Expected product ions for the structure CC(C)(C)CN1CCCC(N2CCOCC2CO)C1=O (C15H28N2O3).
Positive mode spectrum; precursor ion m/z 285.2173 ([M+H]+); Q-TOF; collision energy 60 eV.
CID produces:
70.066 [100], 80.050 [44], 94.065 [44], 96.081 [45], 112.076 [44], 124.076 [63], 140.144 [36], 170.118 [52]
Collision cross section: 168.6
